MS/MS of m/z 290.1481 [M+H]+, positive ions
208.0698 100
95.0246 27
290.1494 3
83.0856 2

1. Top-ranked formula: C13H18F3N3O
2. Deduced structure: C1CCCC(N(CCC(F)(F)F)C(=O)c2cc[nH]n2)C1
3. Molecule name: N-cyclohexyl-N-(3,3,3-trifluoropropyl)-1H-pyrazole-3-carboxamide
4. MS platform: Bruker timsTOF Pro 2
5. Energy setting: 20 eV
6. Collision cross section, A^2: 161.2
